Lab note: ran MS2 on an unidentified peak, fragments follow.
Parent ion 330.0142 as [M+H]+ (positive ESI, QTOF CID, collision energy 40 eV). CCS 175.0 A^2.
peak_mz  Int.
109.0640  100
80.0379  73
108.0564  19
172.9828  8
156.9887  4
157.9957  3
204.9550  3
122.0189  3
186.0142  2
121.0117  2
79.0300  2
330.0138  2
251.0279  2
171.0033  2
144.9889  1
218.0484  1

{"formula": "C12H12ClN3O2S2", "rdbe": "8", "name": "3-chloro-N-methyl-4-(methylsulfanyl)-N-(pyrazin-2-yl)benzene-1-sulfonamide", "smiles": "CSc1ccc(S(=O)(=O)N(C)c2cnccn2)cc1Cl"}
